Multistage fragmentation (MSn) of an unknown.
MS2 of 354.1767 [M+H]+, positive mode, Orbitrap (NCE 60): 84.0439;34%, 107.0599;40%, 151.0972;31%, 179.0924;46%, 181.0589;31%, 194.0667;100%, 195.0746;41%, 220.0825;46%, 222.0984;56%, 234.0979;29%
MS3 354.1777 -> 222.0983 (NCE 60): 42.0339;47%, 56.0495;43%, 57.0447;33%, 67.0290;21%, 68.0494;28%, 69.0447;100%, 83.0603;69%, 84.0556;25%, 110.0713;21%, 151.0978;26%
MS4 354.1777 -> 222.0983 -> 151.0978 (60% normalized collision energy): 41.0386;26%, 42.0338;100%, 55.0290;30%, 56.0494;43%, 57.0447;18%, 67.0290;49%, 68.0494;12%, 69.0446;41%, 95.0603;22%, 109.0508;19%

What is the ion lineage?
C15H24N5O5+ -(C6H12O3)-> C9H12N5O2+
{"formula": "C15H23N5O5", "smiles": "C=CCOCC(O)Cn1c(NCC(C)O)nc2c1c(=O)[nH]c(=O)n2C", "name": "7-(3-(allyloxy)-2-hydroxypropyl)-8-((2-hydroxypropyl)amino)-3-methyl-1H-purine-2,6(3H,7H)-dione"}
